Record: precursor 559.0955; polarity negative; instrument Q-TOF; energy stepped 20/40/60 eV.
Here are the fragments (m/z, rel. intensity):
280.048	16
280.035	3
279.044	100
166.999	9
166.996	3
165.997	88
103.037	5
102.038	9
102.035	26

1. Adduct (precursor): [2M-H]-
2. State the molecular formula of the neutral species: C12H12N2O4S
3. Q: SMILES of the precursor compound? N#Cc1cccc(S(=O)(=O)N2CCCC2C(=O)O)c1
4. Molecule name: 1-(3-cyanobenzenesulfonyl)pyrrolidine-2-carboxylic acid
